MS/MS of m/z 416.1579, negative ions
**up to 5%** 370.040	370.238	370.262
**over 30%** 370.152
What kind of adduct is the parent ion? [M+HCOO]-. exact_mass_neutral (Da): 371.1594. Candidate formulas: C18H21N5O4 (+0.9 ppm), C15H25ClF3N3O2 (+2.6 ppm), C17H26ClN3O4 (-4.0 ppm), C12H30N5O2PS2 (+5.0 ppm); 34 CHNOPSFCl formulas within 5 ppm. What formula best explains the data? C18H21N5O4. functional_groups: lactam; urea; benzene ring; piperidine. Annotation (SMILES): Cc1noc(C2CCN(C(=O)Nc3ccc4c(c3)NC(=O)C(C)O4)CC2)n1. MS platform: Orbitrap ID-X. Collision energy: NCE 15.
